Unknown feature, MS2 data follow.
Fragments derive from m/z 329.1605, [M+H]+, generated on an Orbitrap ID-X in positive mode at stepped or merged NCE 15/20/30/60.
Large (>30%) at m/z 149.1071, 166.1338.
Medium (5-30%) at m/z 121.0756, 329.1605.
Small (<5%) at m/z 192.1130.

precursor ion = C17H21N4O3+
fragments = 166.1338 C9H16N3+, 149.1071 C9H13N2+, 121.0756 C7H9N2+
formula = C17H20N4O3
rdbe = 10
groups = urea, benzene ring, pyrazole
smiles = Cn1nc(CNC(=O)Nc2ccc3c(c2)OCO3)c2c1CCCC2
